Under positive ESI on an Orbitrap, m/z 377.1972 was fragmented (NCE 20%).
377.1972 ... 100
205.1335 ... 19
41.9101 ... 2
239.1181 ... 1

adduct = [M+H]+
neutral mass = 376.1899
candidate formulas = C22H24N4O2 (0.0 ppm), C15H29F4N2O2P (-0.9 ppm), C12H30F2N6OS2 (+2.3 ppm), C16H30Cl2N6 (-2.6 ppm), C17H24F4N4O (+3.5 ppm); 35 CHNOPSFCl formulas within 5 ppm
formula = C22H24N4O2
groups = tertiary amine; benzene ring; pyridine; piperidine
smiles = Cn1ccc(CN2CCC(n3nc(-c4ccccc4)ccc3=O)CC2)cc1=O
